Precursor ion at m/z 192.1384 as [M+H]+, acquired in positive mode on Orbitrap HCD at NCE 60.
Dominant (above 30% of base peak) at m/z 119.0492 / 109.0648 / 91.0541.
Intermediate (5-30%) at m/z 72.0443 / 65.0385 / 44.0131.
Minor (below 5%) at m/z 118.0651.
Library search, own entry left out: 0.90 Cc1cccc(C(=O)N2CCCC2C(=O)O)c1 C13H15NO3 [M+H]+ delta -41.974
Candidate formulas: C12H17NO (+0.6 ppm)
Assigned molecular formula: C12H17NO
Molecule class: Benzene and substituted derivatives / Toluenes
Resolved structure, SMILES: C(C)N(CC)C(=O)c1cccc(C)c1
Give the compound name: Diethyltoluamide
